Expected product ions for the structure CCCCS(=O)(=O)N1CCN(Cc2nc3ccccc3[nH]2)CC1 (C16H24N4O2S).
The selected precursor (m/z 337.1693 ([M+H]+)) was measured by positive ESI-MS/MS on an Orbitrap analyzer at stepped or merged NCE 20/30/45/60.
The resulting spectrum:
mz: 56.049 57.070 69.057 70.065 83.060 85.075 86.083 97.076 98.083 99.091 104.049 121.028 131.060 133.076 149.059 166.086 173.038 207.116 219.116 337.169
abundance: 9 4 3 5 6 4 4 44 10 8 4 35 86 5 45 4 3 22 79 100
